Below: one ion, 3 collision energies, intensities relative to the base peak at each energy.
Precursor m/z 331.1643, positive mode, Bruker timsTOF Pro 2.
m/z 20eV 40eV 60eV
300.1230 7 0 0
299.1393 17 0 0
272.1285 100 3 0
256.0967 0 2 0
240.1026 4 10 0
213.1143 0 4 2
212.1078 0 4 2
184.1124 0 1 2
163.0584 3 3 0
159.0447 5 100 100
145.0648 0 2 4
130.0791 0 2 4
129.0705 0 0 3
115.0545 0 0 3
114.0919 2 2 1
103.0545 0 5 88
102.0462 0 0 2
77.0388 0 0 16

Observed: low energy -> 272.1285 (C16H18NO3+) base peak; high energy -> 159.0447 (C10H7O2+) base peak.
1. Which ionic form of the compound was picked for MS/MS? [M+H]+
2. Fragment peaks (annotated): 299.1393 C17H19N2O3+, 272.1285 C16H18NO3+, 240.1026 C15H14NO2+, 159.0447 C10H7O2+, 103.0545 C8H7+, 77.0388 C6H5+
3. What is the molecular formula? C18H22N2O4
4. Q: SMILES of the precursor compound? CNC(=O)C1(COC)CCCN1C(=O)c1cc2cc(C)ccc2o1
5. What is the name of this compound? 2-(methoxymethyl)-N-methyl-1-(5-methyl-1-benzofuran-2-carbonyl)pyrrolidine-2-carboxamide
